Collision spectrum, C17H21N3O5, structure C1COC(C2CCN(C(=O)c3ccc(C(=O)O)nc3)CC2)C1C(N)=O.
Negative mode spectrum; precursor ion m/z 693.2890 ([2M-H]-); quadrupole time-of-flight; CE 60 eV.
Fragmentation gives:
strong (>30%): 121.0401 [C6H5N2O-] 229.1350 [C14H17N2O-]
medium (5-30%): 241.1357 [C15H17N2O-] 259.1450 [C15H19N2O2-] 302.1506 [C16H20N3O3-] 303.1336 [C16H19N2O4-]
